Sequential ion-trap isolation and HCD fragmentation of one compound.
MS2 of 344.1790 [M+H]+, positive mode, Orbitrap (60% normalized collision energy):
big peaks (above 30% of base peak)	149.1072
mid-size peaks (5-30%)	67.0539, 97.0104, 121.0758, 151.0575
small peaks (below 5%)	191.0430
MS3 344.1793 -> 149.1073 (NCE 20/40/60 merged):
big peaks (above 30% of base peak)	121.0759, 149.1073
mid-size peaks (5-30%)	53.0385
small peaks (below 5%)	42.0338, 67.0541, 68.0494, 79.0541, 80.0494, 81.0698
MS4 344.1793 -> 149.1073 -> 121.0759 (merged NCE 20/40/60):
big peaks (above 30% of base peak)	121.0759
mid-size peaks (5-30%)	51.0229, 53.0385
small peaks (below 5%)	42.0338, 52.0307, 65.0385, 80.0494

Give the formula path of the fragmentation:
C19H26N3OS+ -(C10H13NOS)-> C9H13N2+ -(C2H4)-> C7H9N2+
Which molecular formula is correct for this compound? C19H25N3OS
Structure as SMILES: Cn1nc(CNC(=O)C2(c3cccs3)CCCC2)c2c1CCCC2
